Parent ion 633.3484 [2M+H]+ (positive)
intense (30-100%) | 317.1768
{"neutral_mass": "316.1699", "formula": "C17H21FN4O", "instrument": "Bruker timsTOF Pro 2", "collision_energy": "20 eV", "ccs": "250.3"}
